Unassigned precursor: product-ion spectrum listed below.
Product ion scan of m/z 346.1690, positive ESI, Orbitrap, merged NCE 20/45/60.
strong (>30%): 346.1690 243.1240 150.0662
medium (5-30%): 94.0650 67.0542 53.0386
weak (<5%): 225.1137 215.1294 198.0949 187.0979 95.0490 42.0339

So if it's [M+H]+, the molecule itself is 346.1690 - 1.0073 = 345.1617 Da.
Formula: C17H23N5OS, -1.8 ppm, RDBE 9 (one of 21 candidates at 5 ppm).
Peak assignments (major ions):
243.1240 C13H15N4O+, loss of C4H9NS
225.1137 C13H13N4+, loss of C4H11NOS
198.0949 C10H16NOS+, loss of C7H8N4
187.0979 C10H11N4+, loss of C7H13NOS
94.0650 C6H8N+, loss of C11H16N4OS
67.0542 C5H7+, loss of C12H17N5OS
53.0386 C4H5+, loss of C13H19N5OS
42.0339 C2H4N+, loss of C15H20N4OS
Rough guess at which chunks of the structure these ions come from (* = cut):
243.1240 *C(=O)C1CCCN(c2nc3cccnc3n2C)C1
198.0949 *CCCC(C*)C(=O)N1CCSCC1
The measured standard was 4-(1-{3-methyl-3H-imidazo[4,5-b]pyridin-2-yl}piperidine-3-carbonyl)thiomorpholine (C17H23N5OS), SMILES Cn1c(N2CCCC(C(=O)N3CCSCC3)C2)nc2cccnc21.
